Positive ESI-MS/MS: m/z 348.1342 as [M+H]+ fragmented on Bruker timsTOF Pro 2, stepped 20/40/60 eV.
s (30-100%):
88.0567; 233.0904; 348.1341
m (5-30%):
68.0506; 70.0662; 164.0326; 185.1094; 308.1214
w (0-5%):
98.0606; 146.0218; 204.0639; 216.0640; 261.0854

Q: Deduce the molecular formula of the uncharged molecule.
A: C15H17F4N3O2
Q: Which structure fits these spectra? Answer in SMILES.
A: O=C(C1CC(F)CN1)N1CCC(Oc2ccc(C(F)(F)F)cn2)C1
